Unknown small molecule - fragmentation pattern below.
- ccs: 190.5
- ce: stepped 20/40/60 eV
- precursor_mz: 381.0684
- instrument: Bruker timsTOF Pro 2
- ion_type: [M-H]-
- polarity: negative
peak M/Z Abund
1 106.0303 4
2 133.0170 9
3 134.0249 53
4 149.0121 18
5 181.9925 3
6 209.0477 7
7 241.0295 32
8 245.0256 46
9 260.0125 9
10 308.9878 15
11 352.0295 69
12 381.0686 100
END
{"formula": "C17H19ClN2O4S", "smiles": "CCOc1ccc(NC(=O)c2ccccc2Cl)cc1S(=O)(=O)N(C)C"}
